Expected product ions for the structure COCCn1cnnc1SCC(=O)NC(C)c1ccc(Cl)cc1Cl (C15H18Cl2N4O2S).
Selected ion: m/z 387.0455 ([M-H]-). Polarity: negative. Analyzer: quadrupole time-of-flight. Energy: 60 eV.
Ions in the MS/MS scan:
**Strong [> 30 %]** 67.0302 [C3H3N2-], 94.0416 [C4H4N3-], 98.9897 [C4H3OS-], 99.0028 [C3H3N2S-], 99.9978 [C2H2N3S-], 126.0136 [C4H4N3S-], 126.0666 [C5H8N3O-]
**Medium [5–30 %]** 70.9833 [C2HNS-], 99.0558, 114.0132 [C3H4N3S-], 158.0402 [C5H8N3OS-]
**Weak [≤ 5 %]** 158.0439
Collision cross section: 183.6
